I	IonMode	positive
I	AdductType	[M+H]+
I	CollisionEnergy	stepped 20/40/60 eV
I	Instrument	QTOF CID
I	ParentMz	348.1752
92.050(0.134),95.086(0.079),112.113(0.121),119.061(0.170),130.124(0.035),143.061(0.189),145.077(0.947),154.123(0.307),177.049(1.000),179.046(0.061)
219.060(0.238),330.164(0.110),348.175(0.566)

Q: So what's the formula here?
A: C18H25N3O2S
Q: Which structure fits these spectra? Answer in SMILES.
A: CC(SCC(=O)NCC1(O)CCCCC1)c1nc2ccccc2[nH]1
